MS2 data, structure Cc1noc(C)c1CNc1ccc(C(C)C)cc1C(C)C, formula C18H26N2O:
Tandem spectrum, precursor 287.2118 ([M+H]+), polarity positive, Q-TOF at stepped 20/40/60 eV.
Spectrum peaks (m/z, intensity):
68.050 (250, C4H6N+), 110.061 (999, C6H8NO+), 148.113 (61, C10H14N+), 162.128 (46, C11H16N+), 176.144 (74, C12H18N+), 178.160 (138, C12H20N+), 245.165 (30, C15H21N2O+)
Ion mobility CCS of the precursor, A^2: 175.3
